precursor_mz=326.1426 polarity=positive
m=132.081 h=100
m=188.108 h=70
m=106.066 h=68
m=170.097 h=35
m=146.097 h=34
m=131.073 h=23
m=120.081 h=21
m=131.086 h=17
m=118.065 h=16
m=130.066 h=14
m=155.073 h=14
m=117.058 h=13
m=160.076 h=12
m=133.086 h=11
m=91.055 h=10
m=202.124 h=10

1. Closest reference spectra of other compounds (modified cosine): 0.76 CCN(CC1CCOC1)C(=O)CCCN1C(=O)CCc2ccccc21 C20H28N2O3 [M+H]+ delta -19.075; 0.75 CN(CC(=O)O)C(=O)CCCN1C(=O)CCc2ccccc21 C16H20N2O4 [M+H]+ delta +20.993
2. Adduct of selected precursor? [M+H]+
3. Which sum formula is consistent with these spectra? C16H23NO4S
4. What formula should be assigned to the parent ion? C16H24NO4S+
5. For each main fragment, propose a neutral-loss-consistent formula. 188.108 C12H14NO+; 132.081 C9H10N+; 106.066 C7H8N+
6. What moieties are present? amide, sulfone, alcohol, benzene ring
7. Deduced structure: CC(O)CS(=O)(=O)C(C)C(=O)N1c2ccccc2CCC1C
8. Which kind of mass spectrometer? Bruker timsTOF Pro 2
9. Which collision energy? 60 eV
10. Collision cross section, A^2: 167.9
